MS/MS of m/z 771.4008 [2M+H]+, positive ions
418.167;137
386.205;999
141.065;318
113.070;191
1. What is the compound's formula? C17H23N9O2
2. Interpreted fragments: 386.205 C17H24N9O2+; 141.065 C6H9N2O2+; 113.070 C5H9N2O+
3. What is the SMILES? O=C(CN1CCCNC1=O)NC12CCCC1N(c1nccn3nnnc13)CC2
4. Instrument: Bruker timsTOF Pro 2
5. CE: 40 eV
6. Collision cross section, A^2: 251.7
